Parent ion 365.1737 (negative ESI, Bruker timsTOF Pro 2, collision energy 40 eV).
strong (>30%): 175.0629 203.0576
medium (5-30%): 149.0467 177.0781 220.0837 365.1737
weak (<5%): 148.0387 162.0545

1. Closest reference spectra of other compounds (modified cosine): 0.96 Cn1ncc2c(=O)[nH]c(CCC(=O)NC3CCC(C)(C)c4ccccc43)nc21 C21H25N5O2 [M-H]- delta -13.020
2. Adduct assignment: [M-H]-
3. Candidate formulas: C16H31FN2O2S2 (-0.3 ppm), C19H22N6O2 (+1.5 ppm), C17H35O2PS2 (-1.7 ppm), C11H23F5N6O2 (+1.9 ppm), C16H26N6O2S (-7.7 ppm); 62 CHNOPSFCl formulas within 10 ppm
4. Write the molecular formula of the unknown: C19H22N6O2
5. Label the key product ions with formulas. 220.0837 C9H10N5O2-, 203.0576 C9H7N4O2-, 175.0629 C8H7N4O-
6. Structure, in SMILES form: CN1Cc2ccccc2C(NC(=O)CCc2nc3c(cnn3C)c(=O)[nH]2)C1
